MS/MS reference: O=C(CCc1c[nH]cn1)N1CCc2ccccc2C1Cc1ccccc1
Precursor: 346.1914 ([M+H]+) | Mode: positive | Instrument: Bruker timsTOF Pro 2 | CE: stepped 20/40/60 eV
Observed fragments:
[224.1443]=100 [C16H18N+]
[346.1922]=73 [C22H24N3O+]
[123.0560]=66 [C6H7N2O+]
[81.0457]=42 [C4H5N2+]
[91.0550]=24 [C7H7+]
[95.0612]=21 [C5H7N2+]
[129.0705]=12 [C10H9+]
[207.1178]=9 [C16H15+]
[132.0815]=7 [C9H10N+]
[128.0627]=3 [C10H8+]
CCS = 184.6
